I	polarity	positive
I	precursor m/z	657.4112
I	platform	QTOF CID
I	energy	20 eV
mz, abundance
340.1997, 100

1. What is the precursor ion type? [2M+Na]+
2. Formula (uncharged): C18H27N3O2
3. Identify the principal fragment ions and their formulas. 340.1997 C18H27N3NaO2+
